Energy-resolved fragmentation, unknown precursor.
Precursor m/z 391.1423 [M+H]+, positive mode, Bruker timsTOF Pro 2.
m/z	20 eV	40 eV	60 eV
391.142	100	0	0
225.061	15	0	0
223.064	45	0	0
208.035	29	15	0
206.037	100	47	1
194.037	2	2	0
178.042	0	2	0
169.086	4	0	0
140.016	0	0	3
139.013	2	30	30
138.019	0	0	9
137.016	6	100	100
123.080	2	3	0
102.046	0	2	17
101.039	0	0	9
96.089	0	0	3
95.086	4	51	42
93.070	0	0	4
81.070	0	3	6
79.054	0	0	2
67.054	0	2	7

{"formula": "C20H23ClN2O4", "smiles": "C(C(=O)NCc1nc(C)c(-c2ccc(Cl)cc2)o1)C1CCC(C(=O)O)CC1"}
